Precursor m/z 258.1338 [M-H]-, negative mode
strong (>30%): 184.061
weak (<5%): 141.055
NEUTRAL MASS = 259.1420
CANDIDATE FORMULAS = C13H22FNOS (+1.8 ppm), C12H21NO5 (-3.5 ppm), C8H17F4N5 (-3.6 ppm)
FORMULA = C12H21NO5
SMILES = CC(C)(C)OC(=O)NC(C(=O)O)C1CCOCC1
INSTRUMENT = Orbitrap ID-X
COLLISION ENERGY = 15% (normalized)
